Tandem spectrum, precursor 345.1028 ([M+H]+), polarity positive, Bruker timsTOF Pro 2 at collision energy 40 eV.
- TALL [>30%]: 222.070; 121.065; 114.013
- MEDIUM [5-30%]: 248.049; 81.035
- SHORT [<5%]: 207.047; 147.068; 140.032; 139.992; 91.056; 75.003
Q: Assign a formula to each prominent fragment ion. 248.049 C11H10N3O2S+; 222.070 C10H12N3OS+; 139.992 C4H2N3OS+; 121.065 C8H9O+; 114.013 C3H4N3S+; 81.035 C5H5O+. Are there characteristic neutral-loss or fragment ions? 121.065 = methoxybenzyl. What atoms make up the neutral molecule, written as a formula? C16H16N4O3S. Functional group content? methoxy; urea; benzene ring; furan. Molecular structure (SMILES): COc1ccc(Cc2nnc(NC(=O)NCc3ccco3)s2)cc1. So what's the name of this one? 1-[(furan-2-yl)methyl]-3-{5-[(4-methoxyphenyl)methyl]-1,3,4-thiadiazol-2-yl}urea.
